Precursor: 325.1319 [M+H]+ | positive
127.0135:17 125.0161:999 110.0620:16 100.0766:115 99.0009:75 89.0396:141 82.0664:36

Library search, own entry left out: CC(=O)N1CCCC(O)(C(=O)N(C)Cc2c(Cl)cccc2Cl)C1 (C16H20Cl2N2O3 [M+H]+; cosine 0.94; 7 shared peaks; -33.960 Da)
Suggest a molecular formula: C16H21ClN2O3
Annotated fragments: 125.0161 C7H6Cl+; 100.0766 C5H10NO+; 89.0396 C7H5+
Substructure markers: 125.0161 = chlorobenzyl
State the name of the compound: 1-acetyl-N-[(2-chlorophenyl)methyl]-3-hydroxy-N-methylpiperidine-3-carboxamide
Which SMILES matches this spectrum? CC(=O)N1CCCC(O)(C(=O)N(C)Cc2ccccc2Cl)C1
Which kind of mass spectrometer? Bruker timsTOF Pro 2
Collision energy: 60 eV
CCS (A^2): 169.2
